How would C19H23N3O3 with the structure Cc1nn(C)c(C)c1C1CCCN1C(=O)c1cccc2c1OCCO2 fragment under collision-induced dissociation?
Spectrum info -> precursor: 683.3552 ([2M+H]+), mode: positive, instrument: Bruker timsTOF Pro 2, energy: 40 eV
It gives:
DOMINANT, above 30% of base peak:
163.039 [C9H7O3+]; 342.182 [C19H24N3O3+]
INTERMEDIATE, 5-30%:
232.098 [C13H14NO3+]
MINOR, below 5%:
148.075 [C9H10NO+]
